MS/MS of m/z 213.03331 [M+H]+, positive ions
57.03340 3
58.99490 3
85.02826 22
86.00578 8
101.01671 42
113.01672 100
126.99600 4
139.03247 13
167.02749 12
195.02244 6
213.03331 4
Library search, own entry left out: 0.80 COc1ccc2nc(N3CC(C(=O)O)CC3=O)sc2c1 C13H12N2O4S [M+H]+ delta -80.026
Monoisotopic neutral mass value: 212.0256
Possible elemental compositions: C8H8N2O3S (+2.2 ppm), C5H9FN2O4S (-3.2 ppm), C6H10F2N2S2 (+3.2 ppm), C7H10ClFO4 (+4.1 ppm), C6H10FO5P (+4.9 ppm); 8 CHNOPSFCl formulas within 5 ppm
What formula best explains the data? C8H8N2O3S
Assigned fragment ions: 113.01672 C4H5N2S+, 101.01671 C3H5N2S+, 85.02826 C4H5O2+
What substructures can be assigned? carboxylic acid, lactam, thiazole
Proposed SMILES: O=C(O)C1CC(=O)N(c2nccs2)C1
What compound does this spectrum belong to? 5-oxo-1-(1,3-thiazol-2-yl)pyrrolidine-3-carboxylic Acid
Which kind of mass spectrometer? Orbitrap ID-X
Which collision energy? NCE 45%
